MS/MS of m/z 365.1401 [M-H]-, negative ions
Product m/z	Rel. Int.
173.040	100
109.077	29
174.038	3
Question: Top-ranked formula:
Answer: C15H22N6O3S
Question: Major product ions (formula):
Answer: 109.077 C6H9N2-
Question: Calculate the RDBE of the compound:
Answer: 8
Question: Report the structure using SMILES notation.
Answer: CC(C)c1nc(S(=O)(=O)NC2CCCN(c3ccnn3C)C2=O)c[nH]1
Question: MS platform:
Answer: Bruker timsTOF Pro 2
Question: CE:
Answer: 20 eV
Question: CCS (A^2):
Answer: 190.6
